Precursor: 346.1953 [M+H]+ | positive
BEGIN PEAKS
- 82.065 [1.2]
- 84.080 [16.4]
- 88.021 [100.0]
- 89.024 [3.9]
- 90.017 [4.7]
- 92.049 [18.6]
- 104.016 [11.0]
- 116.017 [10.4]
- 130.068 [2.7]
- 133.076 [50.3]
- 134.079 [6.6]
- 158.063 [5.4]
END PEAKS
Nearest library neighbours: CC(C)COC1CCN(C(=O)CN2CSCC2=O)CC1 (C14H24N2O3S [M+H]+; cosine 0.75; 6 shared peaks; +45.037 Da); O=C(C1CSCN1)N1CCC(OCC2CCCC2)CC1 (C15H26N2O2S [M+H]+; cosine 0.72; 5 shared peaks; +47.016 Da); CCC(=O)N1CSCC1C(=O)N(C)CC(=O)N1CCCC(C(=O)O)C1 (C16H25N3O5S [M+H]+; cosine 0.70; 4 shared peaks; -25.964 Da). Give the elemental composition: C19H27N3OS. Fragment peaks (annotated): 133.076 C8H9N2+, 92.049 C6H6N+, 88.021 C3H6NS+. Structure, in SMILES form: Cc1nc2ccccc2n1C1CCN(C(=O)CSC(C)(C)C)CC1. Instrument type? Bruker timsTOF Pro 2. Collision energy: 60 eV. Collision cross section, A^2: 187.3.
